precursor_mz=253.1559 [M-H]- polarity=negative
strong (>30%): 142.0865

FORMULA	C13H22N2O3
PRECURSOR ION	C13H21N2O3-
SMILES	O=C(O)CCC1CCN(C(=O)NC2CCCC2)C1
INSTRUMENT	Orbitrap ID-X
COLLISION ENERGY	NCE 60
